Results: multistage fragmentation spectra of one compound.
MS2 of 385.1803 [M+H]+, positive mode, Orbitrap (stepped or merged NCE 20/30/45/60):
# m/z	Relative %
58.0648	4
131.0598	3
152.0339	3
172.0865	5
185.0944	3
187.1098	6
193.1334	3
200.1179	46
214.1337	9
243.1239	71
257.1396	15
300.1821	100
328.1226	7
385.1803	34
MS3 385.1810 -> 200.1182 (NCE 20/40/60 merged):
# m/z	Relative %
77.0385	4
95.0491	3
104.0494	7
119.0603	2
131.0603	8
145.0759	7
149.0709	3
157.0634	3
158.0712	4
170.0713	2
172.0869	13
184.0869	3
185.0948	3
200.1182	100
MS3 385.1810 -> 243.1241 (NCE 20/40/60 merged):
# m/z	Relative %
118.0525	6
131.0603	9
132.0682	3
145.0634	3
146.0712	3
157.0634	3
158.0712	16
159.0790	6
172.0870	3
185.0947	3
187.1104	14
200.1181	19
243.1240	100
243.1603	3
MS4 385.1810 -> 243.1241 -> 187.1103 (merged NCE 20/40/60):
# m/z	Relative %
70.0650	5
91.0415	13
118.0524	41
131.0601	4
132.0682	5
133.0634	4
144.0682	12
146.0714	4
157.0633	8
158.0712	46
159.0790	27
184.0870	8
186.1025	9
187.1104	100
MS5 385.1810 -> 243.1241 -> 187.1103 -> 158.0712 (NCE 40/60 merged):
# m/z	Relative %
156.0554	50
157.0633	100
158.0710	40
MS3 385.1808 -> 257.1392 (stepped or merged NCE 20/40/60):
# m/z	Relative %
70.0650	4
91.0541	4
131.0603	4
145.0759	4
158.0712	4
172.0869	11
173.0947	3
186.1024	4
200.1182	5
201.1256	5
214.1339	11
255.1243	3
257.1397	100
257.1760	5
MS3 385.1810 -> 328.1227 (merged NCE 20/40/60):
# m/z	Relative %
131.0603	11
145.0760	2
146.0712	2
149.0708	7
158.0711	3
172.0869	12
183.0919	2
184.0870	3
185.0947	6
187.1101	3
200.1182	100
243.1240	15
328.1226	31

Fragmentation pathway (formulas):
C19H25N6OS+ -(C7H11N3OS)-> C12H14N3+
C19H25N6OS+ -(C6H10N2S)-> C13H15N4O+ -(C2H2NO)-> C11H13N3+ -(C2H5)-> C9H8N3+
C19H25N6OS+ -(C5H8N2S)-> C14H17N4O+
C19H25N6OS+ -(C3H7N)-> C16H18N5OS+
Write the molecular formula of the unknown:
C19H24N6OS
Write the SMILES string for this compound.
CN1CC(c2ccnc(N3CCCC3)n2)C2(C1)CN(C(=O)c1nccs1)C2
